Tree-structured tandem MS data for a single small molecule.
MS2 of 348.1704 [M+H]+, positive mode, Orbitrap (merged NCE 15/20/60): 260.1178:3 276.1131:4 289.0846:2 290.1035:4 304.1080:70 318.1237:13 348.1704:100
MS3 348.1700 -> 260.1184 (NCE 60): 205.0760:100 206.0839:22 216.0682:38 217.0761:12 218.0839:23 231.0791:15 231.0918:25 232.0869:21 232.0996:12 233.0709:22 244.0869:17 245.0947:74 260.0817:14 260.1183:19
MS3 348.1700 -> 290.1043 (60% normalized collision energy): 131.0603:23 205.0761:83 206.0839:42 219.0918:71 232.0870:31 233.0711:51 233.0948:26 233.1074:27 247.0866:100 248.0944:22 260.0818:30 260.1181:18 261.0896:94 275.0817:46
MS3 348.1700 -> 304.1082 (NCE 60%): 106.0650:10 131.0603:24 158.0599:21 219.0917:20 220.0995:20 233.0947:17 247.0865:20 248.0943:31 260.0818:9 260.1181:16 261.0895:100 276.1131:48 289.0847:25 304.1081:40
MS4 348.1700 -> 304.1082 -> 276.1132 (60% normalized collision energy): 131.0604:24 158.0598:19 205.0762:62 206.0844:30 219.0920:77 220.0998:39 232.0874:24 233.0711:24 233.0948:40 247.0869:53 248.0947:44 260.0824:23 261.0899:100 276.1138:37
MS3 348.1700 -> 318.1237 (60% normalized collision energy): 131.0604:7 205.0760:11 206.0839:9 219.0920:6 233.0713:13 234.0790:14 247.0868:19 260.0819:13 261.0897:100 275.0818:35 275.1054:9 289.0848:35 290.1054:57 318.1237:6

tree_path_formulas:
C21H22N3O2+ -(C4H8O2)-> C17H14N3+
C21H22N3O2+ -(C3H8)-> C18H14N3O2+ -(CO)-> C17H14N3O+
C21H22N3O2+ -(C2H6)-> C19H16N3O2+
Formula	C21H21N3O2
Smiles	CCN(CC)c1ccc2cc(-c3nc4ccccc4n3C)c(=O)oc2c1
Name	Coumarin 30
